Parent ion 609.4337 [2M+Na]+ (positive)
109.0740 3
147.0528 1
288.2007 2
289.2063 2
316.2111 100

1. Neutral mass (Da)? 293.2216
2. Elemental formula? C15H27N5O
3. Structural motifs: amide, primary amine
4. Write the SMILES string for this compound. NCCCn1cc(C(=O)NCCCC2CCCCC2)nn1
5. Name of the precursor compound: 1-(3-aminopropyl)-N-(3-cyclohexylpropyl)-1H-1,2,3-triazole-4-carboxamide
6. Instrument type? Bruker timsTOF Pro 2
7. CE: 60 eV
8. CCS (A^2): 275.5
